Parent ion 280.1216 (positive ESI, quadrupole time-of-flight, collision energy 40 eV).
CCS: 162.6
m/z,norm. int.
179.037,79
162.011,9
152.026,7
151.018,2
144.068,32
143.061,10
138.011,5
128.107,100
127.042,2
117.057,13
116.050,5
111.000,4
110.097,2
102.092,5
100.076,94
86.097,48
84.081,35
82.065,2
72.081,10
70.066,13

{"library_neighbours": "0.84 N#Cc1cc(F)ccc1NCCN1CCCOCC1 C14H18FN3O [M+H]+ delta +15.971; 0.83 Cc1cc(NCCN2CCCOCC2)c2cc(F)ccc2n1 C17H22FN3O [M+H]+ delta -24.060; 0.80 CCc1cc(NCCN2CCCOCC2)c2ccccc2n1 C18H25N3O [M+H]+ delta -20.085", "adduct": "[M+H]+", "neutral_mass": "279.1138", "formula": "C14H18ClN3O", "fragments": "179.037 C9H8ClN2+; 128.107 C7H14NO+; 100.076 C5H10NO+", "groups": "tertiary amine, aniline nitrogen, nitrile, benzene ring, aryl chloride", "smiles": "N#Cc1ccc(Cl)cc1NCCN1CCCOCC1"}
